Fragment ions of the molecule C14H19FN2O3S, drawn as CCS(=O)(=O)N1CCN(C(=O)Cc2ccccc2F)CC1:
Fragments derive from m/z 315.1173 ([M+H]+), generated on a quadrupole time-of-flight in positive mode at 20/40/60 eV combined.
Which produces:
strong (>30%): 109.045 179.086
medium (5-30%): 83.029 85.076 86.084 87.092 181.083 315.118
CCS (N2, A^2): 164.8
